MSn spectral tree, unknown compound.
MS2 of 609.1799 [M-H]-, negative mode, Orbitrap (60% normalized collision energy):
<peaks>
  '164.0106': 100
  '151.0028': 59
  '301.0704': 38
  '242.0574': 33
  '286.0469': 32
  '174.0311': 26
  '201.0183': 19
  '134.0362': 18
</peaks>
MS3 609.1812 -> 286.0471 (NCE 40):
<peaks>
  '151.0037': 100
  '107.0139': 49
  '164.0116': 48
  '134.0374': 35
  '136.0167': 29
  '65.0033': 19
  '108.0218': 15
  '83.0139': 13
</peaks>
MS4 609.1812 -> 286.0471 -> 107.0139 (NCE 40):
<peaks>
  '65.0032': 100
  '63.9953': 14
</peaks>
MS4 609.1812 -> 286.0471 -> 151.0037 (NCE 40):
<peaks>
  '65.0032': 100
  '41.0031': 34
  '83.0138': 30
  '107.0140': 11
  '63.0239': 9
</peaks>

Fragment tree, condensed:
C28H33O15- -(C13H23O9)-> C15H10O6- -(C9H7O4)-> C6H3O2-
C28H33O15- -(C13H23O9)-> C15H10O6- -(C8H7O2)-> C7H3O4-
formula	C28H34O15
class	Flavonoids / Flavonoid glycosides
name	hesperidin
smiles	COc1ccc(C2CC(=O)c3c(O)cc(OC4OC(COC5OC(C)C(O)C(O)C5O)C(O)C(O)C4O)cc3O2)cc1O
